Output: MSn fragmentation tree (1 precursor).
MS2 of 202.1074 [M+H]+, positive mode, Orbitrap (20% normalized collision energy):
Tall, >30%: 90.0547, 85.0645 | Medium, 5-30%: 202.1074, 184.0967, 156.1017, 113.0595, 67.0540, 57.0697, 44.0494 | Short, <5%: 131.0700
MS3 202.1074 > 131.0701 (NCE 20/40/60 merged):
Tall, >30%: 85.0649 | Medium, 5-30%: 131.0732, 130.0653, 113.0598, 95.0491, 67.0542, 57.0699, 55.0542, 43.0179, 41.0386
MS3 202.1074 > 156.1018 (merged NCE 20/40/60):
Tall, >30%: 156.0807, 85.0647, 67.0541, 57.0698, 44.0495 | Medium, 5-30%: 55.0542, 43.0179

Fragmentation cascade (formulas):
C9H16NO4+ -(CH2O2)-> C8H14NO2+
1. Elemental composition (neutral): C9H15NO4
2. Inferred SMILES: CC(NC(=O)C1CCOCC1)C(=O)O
